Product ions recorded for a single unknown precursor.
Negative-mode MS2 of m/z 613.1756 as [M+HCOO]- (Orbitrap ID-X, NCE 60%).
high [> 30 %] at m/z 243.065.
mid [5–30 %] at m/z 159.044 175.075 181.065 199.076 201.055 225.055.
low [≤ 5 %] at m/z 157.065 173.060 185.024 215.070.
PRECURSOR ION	C27H33O16-
FRAGMENTS	243.065 C14H11O4-; 225.055 C14H9O3-; 201.055 C12H9O3-; 199.076 C13H11O2-; 185.024 C11H5O3-; 181.065 C13H9O-; 159.044 C10H7O2-
FORMULA	C26H32O14
RDBE	11
CLASS	Stilbene glycosides
NP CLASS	Shikimates and Phenylpropanoids; Stilbenoids
NAME	Mulberroside A
SMILES	OCC1OC(Oc2cc(O)cc(C=Cc3ccc(OC4OC(CO)C(O)C(O)C4O)cc3O)c2)C(O)C(O)C1O
REPORTED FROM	Morus alba, Morus nigra and others
